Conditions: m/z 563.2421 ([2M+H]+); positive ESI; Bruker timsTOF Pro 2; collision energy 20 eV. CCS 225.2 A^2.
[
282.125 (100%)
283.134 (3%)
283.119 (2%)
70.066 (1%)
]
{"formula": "C13H16FN3O3", "rdbe": "7", "smiles": "C(=O)(Nc1ccc(F)c(NC(=O)OC)c1)C1CCCN1"}
